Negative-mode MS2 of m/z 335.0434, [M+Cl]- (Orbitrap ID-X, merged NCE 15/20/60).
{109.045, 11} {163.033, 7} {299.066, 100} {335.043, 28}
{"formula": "C16H13FN2OS", "fragments": "299.066 C16H12FN2OS-", "smiles": "Cc1nc2ccc(NC(=O)Cc3ccc(F)cc3)cc2s1"}
